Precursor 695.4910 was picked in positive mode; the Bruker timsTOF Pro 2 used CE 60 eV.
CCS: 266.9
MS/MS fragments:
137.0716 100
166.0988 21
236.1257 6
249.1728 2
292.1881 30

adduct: [2M+H]+
formula: C17H29N7O
fragments: 292.1881 C13H22N7O+; 236.1257 C9H14N7O+; 166.0988 C8H12N3O+; 137.0716 C7H9N2O+
groups: amide; pyrazole
smiles: CCCCn1nnnc1CNC(=O)c1cc(C(C)C)n(C(C)(C)C)n1
